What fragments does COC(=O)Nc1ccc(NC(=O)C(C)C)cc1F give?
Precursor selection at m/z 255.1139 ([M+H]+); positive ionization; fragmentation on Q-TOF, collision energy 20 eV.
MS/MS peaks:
125.0514 / 31% = C6H6FN2+
153.0464 / 41% = C7H6FN2O+
185.0731 / 18% = C8H10FN2O2+
195.0933 / 11% = C10H12FN2O+
223.0887 / 53% = C11H12FN2O2+
255.1146 / 100% = C12H16FN2O3+
CCS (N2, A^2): 158.7
